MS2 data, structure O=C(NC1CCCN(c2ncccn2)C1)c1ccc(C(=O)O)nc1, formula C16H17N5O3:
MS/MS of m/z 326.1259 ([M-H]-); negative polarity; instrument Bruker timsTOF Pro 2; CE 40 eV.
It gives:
- large [30-100%]: 78.036; 282.137
- medium [5-30%]: 94.041; 121.040
- small [0-5%]: 108.057; 203.094
CCS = 181.3
